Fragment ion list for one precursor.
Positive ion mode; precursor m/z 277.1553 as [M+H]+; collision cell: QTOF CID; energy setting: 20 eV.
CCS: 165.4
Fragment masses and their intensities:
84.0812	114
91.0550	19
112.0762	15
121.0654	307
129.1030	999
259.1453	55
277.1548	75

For [M+H]+ the neutral molecule weighs 277.1553 - 1.0073 = 276.1480.
14 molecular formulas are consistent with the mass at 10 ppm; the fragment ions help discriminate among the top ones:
C8H20N8OS -0.2 ppm, 96%
C15H20N2O3 +2.3 ppm, 100%
C9H21N6O2P +6.0 ppm, 96%
On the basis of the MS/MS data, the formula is C15H20N2O3 (+2.3 ppm; 7 rings and double bonds).
MS2 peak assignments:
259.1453 C15H19N2O2+, loss of water (H2O)
129.1030 C6H13N2O+, loss of C9H8O2
121.0654 C8H9O+, loss of C7H12N2O2
84.0812 C5H10N+, loss of C10H11NO3
The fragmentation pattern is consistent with COc1ccccc1CC(=O)NC1CCCCNC1=O, formula C15H20N2O3.
